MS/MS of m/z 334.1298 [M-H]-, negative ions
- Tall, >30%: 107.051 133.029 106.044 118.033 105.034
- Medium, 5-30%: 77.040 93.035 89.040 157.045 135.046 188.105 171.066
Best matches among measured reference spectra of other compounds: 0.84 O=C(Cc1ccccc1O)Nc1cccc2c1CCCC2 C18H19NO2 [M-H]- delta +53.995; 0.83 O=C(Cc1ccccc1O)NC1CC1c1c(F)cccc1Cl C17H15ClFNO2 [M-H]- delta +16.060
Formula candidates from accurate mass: C17H21NO6 (+0.6 ppm), C12H22ClF4N3O (-5.0 ppm), C12H23Cl2N7 (-6.3 ppm); 50 CHNOPSFCl formulas within 10 ppm
From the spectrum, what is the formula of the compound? C17H21NO6
What's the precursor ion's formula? C17H20NO6-
Suggested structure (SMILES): COCC1(C(=O)O)CCCN(C(=O)Cc2ccc3c(c2)OCO3)C1
Instrument: Bruker timsTOF Pro 2
Energy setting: 60 eV
Collision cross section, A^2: 182.8
